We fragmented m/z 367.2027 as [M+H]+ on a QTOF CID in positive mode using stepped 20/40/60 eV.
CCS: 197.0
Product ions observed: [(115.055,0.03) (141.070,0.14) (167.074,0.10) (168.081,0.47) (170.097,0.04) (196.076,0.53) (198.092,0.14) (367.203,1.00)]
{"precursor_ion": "C22H27N2O3+", "formula": "C22H26N2O3", "smiles": "Cc1nc(-c2ccccc2)ccc1C(=O)N1CC(C)OC2(CCOCC2)C1", "name": "2-methyl-4-(2-methyl-6-phenylpyridine-3-carbonyl)-1,9-dioxa-4-azaspiro[5.5]undecane"}
